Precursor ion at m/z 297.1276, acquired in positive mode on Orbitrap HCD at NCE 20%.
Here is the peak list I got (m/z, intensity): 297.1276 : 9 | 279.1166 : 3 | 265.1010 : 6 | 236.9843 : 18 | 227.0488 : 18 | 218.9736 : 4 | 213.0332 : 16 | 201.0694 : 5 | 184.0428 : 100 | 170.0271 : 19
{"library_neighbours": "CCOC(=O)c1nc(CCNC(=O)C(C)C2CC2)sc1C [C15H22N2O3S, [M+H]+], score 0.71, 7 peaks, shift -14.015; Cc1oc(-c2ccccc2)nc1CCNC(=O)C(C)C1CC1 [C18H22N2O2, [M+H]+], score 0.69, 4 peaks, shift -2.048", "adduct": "[M+H]+", "neutral_mass": "296.1195", "candidate_formulas": "C14H20N2O3S (+2.9 ppm), C12H22F2N2S2 (+3.6 ppm), C12H22FO5P (+4.8 ppm); 16 CHNOPSFCl formulas within 5 ppm", "formula": "C14H20N2O3S", "fragments": "265.1010 C13H17N2O2S+; 227.0488 C9H11N2O3S+; 213.0332 C8H9N2O3S+; 201.0694 C8H13N2O2S+; 184.0428 C8H10NO2S+; 170.0271 C7H8NO2S+", "name": "methyl 2-[2-(2-cyclopropylpropanamido)ethyl]-5-methyl-1,3-thiazole-4-carboxylate", "smiles": "COC(=O)c1nc(CCNC(=O)C(C)C2CC2)sc1C"}
